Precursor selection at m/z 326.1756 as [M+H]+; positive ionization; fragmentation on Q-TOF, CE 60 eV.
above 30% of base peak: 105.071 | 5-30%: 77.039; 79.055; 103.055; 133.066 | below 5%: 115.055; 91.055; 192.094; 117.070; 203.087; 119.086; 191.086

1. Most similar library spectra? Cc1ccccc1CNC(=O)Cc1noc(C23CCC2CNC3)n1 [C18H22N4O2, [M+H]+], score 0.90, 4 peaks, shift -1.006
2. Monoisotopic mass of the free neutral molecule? 325.1678
3. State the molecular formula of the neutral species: C20H23NO3
4. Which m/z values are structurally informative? 91.055 = benzyl/tropylium; 77.039 = phenyl
5. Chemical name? N-(2-hydroxyethyl)-N-[(4-methylphenyl)methyl]-3,4-dihydro-1H-2-benzopyran-1-carboxamide
6. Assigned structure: OCCN(Cc1ccc(C)cc1)C(=O)C1OCCc2ccccc21
